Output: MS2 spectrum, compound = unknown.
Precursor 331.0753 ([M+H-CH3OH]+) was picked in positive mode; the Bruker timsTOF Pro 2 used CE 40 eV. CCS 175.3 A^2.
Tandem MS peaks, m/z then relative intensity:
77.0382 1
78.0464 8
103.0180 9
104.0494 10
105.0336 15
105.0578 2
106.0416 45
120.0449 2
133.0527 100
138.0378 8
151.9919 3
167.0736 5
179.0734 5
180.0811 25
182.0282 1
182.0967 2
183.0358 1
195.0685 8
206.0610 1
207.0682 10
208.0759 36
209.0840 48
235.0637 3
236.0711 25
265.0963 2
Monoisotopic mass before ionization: 362.0936
Best-matching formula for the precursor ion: C16H15N2O4S+
Fragment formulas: 133.0527 C8H7NO+; 106.0416 C7H6O+; 105.0336 C7H5O+; 104.0494 C7H6N+; 103.0180 C7H3O+; 78.0464 C6H6+
The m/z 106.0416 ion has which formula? C7H6O+
Which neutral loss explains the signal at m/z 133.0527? C8H8NO3S
Notable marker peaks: 105.0336 = benzoyl
Molecular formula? C17H18N2O5S
Index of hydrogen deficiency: 10
Does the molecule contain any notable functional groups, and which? ester; amide; methoxy; aniline nitrogen; sulfonamide; benzene ring
Structure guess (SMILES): CNC(=O)c1ccc(S(=O)(=O)Nc2cccc(C)c2C(=O)OC)cc1
